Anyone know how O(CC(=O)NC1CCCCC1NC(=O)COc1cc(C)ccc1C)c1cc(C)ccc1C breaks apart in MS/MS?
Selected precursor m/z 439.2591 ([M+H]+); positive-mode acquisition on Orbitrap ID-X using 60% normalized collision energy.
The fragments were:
56.0492 : 3% C3H6N+
79.0539 : 12% C6H7+
81.0696 : 65% C6H9+
96.0804 : 3% C6H10N+
97.0883 : 5% C6H11N+
98.0961 : 26% C6H12N+
105.0696 : 29% C8H9+
107.0853 : 10% C8H11+
110.0962 : 47% C7H12N+
123.0803 : 29% C8H11O+
133.0759 : 5% C8H9N2+
135.0803 : 100% C9H11O+
138.1151 : 17% C8H14N2+
139.0991 : 13% C8H13NO+
163.0754 : 6% C10H11O2+
180.1022 : 3% C10H14NO2+
